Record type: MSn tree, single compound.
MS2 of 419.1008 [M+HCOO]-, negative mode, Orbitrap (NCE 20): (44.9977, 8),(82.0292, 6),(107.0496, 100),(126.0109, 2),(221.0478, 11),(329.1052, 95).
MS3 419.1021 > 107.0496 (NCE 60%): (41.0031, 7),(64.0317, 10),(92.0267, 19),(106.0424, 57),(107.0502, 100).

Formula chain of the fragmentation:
C20H20ClN2O6- -(C13H13ClN2O5)-> C7H7O-
Elemental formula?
C19H19ClN2O4
Molecular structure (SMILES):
Cc1ccccc1OCC(=O)NCC1CN(c2cccc(Cl)c2)C(=O)O1
